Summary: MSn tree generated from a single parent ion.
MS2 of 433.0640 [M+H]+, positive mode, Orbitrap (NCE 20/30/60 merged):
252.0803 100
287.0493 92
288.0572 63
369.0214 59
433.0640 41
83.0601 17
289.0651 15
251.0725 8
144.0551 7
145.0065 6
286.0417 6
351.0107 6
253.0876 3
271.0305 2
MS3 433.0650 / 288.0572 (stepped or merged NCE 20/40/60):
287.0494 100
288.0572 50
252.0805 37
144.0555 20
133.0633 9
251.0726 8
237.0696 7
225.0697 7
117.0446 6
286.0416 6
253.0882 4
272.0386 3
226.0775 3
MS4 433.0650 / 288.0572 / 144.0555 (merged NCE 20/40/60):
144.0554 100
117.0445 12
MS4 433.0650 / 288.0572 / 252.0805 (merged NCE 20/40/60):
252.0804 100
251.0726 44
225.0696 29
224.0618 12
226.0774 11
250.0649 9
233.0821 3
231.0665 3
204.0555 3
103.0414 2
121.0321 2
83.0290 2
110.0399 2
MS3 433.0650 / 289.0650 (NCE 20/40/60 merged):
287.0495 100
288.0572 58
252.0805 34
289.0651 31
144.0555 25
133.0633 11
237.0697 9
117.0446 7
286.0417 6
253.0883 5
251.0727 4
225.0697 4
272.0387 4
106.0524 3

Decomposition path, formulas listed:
C18H15ClFN6O2S+, minus C4H4N2O2S gives C14H11ClFN4+
1. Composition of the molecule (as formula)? C18H14ClFN6O2S
2. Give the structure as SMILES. Cn1cc(S(=O)(=O)Nc2nc3ccccc3nc2Nc2ccc(F)c(Cl)c2)cn1
